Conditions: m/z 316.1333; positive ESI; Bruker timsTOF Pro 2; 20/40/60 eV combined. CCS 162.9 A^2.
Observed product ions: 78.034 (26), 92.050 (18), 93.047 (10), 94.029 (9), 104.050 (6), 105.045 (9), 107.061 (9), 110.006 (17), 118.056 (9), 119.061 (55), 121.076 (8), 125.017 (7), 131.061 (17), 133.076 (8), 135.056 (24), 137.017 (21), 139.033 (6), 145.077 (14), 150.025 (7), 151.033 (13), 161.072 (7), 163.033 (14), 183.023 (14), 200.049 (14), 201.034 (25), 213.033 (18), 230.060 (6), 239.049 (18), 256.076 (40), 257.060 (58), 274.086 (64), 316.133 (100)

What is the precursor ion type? [M+H]+. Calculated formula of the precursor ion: C13H22N3O4S+. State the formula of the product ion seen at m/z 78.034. C5H4N+. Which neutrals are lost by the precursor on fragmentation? C3H6 (propene) to 274.086. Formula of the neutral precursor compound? C13H21N3O4S. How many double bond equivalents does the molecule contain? 5. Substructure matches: aniline nitrogen; sulfonamide; pyridine; morpholine. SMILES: CC(C)OCC1CN(c2ncccc2S(N)(=O)=O)CCO1.
